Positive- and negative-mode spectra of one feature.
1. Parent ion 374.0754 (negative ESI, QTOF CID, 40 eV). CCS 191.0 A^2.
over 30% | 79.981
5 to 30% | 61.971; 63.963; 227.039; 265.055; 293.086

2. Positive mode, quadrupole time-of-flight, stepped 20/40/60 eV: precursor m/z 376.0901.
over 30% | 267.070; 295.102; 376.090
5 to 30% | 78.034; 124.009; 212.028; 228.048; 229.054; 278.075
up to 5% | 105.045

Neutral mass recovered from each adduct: 375.0827 from 374.0754 as [M-H]-, 375.0828 from 376.0901 as [M+H]+.
{"formula": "C16H17N5O2S2", "fragments": "from the [M+H]+ precursor, 295.102 C16H15N4S+; 278.075 C16H12N3S+; 267.070 C14H11N4S+; 229.054 C11H9N4S+; 212.028 C11H6N3S+", "smiles": "NS(=O)(=O)C1(CNc2nc(-c3ccccn3)nc3sccc23)CCC1"}
